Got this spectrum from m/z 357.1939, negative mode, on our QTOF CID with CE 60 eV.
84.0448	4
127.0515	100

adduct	[M-H]-
candidate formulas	C19H26N4O3 (+1.9 ppm), C19H34O2S2 (+3.2 ppm), C10H31N8O2PS (-4.6 ppm), C13H27N8O2P (+4.8 ppm), C15H32ClFN2O4 (-6.4 ppm); 44 CHNOPSFCl formulas within 10 ppm
formula	C19H26N4O3
smiles	CN1Cc2ccccc2C(NC(=O)CCCN2C(=O)NC(C)(C)C2=O)C1
